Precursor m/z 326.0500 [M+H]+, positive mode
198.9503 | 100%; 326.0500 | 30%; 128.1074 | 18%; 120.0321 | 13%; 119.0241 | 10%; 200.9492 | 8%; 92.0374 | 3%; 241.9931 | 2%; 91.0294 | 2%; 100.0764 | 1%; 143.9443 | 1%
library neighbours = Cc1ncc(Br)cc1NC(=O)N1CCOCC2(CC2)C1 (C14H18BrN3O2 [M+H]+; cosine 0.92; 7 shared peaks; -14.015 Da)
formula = C13H16BrN3O2
fragments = 198.9503 C6H4BrN2O+, 128.1074 C7H14NO+, 120.0321 C6H4N2O+, 119.0241 C6H3N2O+
smiles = O=C(Nc1cncc(Br)c1)N1CCOCC2(CC2)C1
name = N-(5-bromopyridin-3-yl)-5-oxa-8-azaspiro[2.6]nonane-8-carboxamide
instrument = Bruker timsTOF Pro 2
collision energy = stepped 20/40/60 eV
ccs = 171.2
